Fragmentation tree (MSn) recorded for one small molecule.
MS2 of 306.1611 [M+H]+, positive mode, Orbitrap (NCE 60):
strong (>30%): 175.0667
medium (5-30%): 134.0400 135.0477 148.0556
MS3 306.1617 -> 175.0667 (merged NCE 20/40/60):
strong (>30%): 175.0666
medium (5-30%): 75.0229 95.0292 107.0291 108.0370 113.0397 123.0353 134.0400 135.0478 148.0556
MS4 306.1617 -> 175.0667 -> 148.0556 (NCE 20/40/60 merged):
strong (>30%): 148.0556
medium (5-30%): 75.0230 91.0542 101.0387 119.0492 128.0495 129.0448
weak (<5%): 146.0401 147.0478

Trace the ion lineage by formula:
C16H21FN3O2+ -(C6H13NO2)-> C10H8FN2+ -(CHN)-> C9H7FN+
formula	C16H20FN3O2
smiles	OCCC1COCCN1Cc1ccn(-c2cccc(F)c2)n1
